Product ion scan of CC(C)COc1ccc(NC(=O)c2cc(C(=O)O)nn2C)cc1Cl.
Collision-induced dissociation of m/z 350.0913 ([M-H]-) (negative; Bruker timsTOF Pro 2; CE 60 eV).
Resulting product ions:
mass_to_charge = [132.0087, 140.9988, 151.9911, 163.9906, 167.9857, 178.0061, 189.9938, 205.0187]
intensity = [13, 5, 6, 9, 100, 11, 11, 2]
